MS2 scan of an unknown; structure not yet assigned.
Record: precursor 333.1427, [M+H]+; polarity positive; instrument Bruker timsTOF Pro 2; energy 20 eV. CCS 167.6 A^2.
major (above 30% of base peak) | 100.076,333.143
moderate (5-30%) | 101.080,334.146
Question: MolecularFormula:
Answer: C15H19F3N2O3
Question: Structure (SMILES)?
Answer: CN(Cc1ccccc1OC(F)(F)F)C(=O)CN1CCOCC1
